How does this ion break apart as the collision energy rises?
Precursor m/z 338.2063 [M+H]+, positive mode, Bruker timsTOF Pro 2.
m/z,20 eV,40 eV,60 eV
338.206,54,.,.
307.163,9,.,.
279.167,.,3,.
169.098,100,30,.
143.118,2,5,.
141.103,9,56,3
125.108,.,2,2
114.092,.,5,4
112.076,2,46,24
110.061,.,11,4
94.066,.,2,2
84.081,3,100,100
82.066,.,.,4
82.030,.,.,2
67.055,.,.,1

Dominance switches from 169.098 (C8H13N2O2+) to 84.081 (C5H10N+) across the collision energy range.
- Top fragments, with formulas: 169.098 C8H13N2O2+; 141.103 C7H13N2O+; 112.076 C6H10NO+; 84.081 C5H10N+
- Based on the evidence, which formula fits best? C15H26F3N3O2
- Proposed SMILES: CNC(=O)C1CCCN(C(=O)NC(CC(C)(C)C)C(F)(F)F)C1
